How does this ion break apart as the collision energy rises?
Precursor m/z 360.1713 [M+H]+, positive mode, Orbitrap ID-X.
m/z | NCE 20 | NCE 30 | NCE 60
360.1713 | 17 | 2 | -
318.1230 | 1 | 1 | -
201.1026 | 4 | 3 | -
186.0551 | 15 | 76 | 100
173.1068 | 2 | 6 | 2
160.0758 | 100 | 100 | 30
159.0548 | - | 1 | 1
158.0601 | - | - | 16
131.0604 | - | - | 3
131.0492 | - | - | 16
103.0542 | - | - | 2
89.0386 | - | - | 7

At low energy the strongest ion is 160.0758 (C10H10NO+), but at high energy 186.0551 (C11H8NO2+) outgrows it.
- Molecular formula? C22H21N3O2
- Give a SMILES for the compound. CC(C)n1ccc2c(NC(=O)c3cn(C)c(=O)c4ccccc34)cccc21
